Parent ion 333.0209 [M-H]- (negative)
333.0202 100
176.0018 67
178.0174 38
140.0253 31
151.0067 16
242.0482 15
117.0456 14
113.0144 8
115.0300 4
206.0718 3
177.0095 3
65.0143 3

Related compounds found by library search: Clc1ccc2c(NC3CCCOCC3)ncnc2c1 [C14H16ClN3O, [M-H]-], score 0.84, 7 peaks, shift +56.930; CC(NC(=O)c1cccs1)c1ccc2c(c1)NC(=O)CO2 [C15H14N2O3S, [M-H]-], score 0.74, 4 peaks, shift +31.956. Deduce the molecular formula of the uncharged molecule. C14H11ClN4O2S. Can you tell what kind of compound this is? Benzene and substituted derivatives / Benzenesulfonamides. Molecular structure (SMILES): Nc1ccc(S(=O)(=O)Nc2cnc3c(Cl)cccc3n2)cc1. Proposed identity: Chlorsulfaquinoxaline. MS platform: Orbitrap ID-X, MSn scans merged into one pseudo-MS2. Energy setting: NCE 20/40/45/60 merged.
